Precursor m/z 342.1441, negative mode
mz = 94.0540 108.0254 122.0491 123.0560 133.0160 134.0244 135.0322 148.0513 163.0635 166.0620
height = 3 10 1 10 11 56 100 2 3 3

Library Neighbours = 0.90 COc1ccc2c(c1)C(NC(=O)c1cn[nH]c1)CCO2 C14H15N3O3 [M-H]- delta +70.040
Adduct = [M-H]-
Formula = C18H21N3O4
Rdbe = 10
Smiles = CCOc1ccc2c(c1)C(NC(=O)c1cnc(CC)[nH]c1=O)CCO2
Name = N-(6-ethoxy-3,4-dihydro-2H-1-benzopyran-4-yl)-2-ethyl-6-oxo-1,6-dihydropyrimidine-5-carboxamide
Instrument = Bruker timsTOF Pro 2
Collision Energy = 60 eV
Ccs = 186.3
